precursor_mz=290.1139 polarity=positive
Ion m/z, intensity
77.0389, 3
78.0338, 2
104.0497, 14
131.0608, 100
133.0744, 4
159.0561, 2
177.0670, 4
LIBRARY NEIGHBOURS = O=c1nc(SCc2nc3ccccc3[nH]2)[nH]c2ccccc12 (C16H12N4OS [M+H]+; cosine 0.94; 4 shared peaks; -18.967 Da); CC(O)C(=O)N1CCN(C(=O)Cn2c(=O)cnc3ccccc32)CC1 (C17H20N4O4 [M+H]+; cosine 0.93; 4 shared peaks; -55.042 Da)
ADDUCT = [M+H]+
FORMULA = C14H15N3O4
SMILES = O=C(O)C1COCCN1C(=O)Cc1c[nH]c2ncccc12
INSTRUMENT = Bruker timsTOF Pro 2
COLLISION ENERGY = 60 eV
CCS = 167.4
